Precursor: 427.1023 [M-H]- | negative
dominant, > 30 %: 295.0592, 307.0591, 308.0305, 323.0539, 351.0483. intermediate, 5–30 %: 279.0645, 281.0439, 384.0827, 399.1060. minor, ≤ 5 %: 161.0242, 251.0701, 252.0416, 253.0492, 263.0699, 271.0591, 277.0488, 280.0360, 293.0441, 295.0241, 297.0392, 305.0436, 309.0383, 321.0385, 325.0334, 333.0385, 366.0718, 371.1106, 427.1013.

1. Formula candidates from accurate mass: C20H23Cl2F5 (-0.3 ppm), C22H20O9 (-2.7 ppm), C16H18F2N6O4S (+4.1 ppm), C26H21ClN2S (-4.3 ppm), C13H14F2N10O5 (-4.9 ppm); 140 CHNOPSFCl formulas within 5 ppm
2. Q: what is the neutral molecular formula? C22H20O9
3. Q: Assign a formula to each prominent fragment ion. 351.0483 C19H11O7-; 323.0539 C18H11O6-; 308.0305 C17H8O6-; 307.0591 C18H11O5-; 295.0592 C17H11O5-
4. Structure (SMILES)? CC(C)(O)CC(O)c1ccc(O)c2c(=O)c3c(O)c4c(cc3oc12)OC1OC=CC41O
5. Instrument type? Orbitrap ID-X
6. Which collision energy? NCE 45
